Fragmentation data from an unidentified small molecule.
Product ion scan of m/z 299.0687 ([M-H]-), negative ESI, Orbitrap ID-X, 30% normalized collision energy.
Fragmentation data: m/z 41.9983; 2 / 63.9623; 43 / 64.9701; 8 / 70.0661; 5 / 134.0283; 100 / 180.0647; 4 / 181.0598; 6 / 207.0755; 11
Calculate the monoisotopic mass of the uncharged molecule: 300.0755
Assigned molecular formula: C10H15F3N2O3S
How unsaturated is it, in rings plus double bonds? 3
Functional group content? urea, trifluoromethyl
Connectivity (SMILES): C1(CNC(=O)N2CCS(=O)(=O)CC2)(C(F)(F)F)CC1
